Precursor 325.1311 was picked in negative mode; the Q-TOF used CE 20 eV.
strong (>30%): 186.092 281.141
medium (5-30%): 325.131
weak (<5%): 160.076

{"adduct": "[M-H]-", "formula": "C17H18N4O3", "groups": "carboxylic acid; amide; benzene ring", "smiles": "Cc1nnc2n1CC(C(=O)O)N(C(=O)c1cccc3c1CCC3)C2"}
